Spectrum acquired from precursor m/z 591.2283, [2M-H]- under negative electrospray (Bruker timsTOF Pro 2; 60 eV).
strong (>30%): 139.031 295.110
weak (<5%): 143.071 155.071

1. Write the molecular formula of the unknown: C14H17FN2O4
2. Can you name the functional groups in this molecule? carboxylic acid, amide, pyridine, aryl fluoride
3. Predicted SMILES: c1(C(=O)NCC(C(=O)O)C2CCOCC2)cncc(F)c1
